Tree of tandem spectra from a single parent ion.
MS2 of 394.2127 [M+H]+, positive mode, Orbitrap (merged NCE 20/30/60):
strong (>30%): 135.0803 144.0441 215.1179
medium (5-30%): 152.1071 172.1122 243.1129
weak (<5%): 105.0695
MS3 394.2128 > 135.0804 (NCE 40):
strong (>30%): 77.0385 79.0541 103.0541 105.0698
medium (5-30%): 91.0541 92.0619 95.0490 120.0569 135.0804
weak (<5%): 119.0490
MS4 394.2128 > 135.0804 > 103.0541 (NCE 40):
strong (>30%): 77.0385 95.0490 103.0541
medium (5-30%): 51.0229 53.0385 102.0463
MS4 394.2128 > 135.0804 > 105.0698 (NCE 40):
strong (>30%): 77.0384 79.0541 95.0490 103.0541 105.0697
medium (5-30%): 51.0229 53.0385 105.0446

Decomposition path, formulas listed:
C23H28N3O3+ -(C14H17N3O2)-> C9H11O+ -(CH4O)-> C8H7+
C23H28N3O3+ -(C14H17N3O2)-> C9H11O+ -(CH2O)-> C8H9+
Formula: C23H27N3O3
Class: Organic acids and derivatives > Carboxylic acids and derivatives
Smiles: COc1ccc(CCNC(=O)C(NC(=O)c2cc3ccccc3[nH]2)C(C)C)cc1
Name: EiM08-08651
